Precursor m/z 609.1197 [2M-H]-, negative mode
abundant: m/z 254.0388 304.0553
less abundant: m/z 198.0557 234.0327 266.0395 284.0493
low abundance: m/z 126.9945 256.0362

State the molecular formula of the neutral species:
C13H14ClF2NO3
Major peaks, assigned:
304.0553 C13H13ClF2NO3-; 284.0493 C13H12ClFNO3-; 266.0395 C13H10ClFNO2-; 254.0388 C12H10ClFNO2-; 234.0327 C12H9ClNO2-
Give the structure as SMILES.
N1(C(=O)c2cc(O)ccc2Cl)CCC(F)(F)C(CO)C1
Known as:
4-chloro-3-[4,4-difluoro-3-(hydroxymethyl)piperidine-1-carbonyl]phenol
Instrument:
Bruker timsTOF Pro 2
CE:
60 eV
Collision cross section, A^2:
224.3
